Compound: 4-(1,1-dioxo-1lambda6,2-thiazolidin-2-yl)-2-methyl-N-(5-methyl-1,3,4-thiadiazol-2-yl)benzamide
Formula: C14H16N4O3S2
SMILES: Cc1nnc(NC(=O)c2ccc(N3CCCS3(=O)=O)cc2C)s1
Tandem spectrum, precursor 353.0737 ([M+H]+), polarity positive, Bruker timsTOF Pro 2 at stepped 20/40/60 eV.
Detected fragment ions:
tall (30-100%): 238.054
medium (5-30%): 91.055 / 117.059 / 146.061
short (0-5%): 118.066 / 353.075
